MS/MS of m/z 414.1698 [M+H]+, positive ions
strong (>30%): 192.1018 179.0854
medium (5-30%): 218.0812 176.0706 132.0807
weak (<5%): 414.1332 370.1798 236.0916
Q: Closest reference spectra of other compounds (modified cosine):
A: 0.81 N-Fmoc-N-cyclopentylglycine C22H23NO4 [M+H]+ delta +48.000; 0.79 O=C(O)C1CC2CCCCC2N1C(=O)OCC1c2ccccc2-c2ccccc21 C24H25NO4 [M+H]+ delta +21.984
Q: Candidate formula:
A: C26H23NO4
Q: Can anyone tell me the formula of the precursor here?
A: C26H24NO4+
Q: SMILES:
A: O=C(O)CC1Cc2ccccc2CN1C(=O)OCC1c2ccccc2-c2ccccc21
Q: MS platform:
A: Orbitrap ID-X
Q: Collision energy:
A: NCE 20%
